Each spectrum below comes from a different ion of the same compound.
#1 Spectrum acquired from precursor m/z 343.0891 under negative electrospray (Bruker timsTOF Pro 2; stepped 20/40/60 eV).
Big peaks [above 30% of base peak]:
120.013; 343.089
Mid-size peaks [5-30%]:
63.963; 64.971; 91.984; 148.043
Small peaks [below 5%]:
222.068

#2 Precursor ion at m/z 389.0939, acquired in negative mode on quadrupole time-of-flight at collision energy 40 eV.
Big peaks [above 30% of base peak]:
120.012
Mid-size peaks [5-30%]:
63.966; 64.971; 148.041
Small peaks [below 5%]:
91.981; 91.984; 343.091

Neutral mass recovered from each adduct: 344.0964 from 343.0891 as [M-H]-; 344.0957 from 389.0939 as [M+HCOO]-.
formula: C15H21ClN2O3S
fragments: from the [M-H]- precursor, 148.043 C5H10NO2S-; 120.013 C3H6NO2S-; 64.971 HO2S-; 63.963 O2S-
smiles: c1(C(C)(C)NC(=O)CCN2CCCS2(=O)=O)cccc(Cl)c1
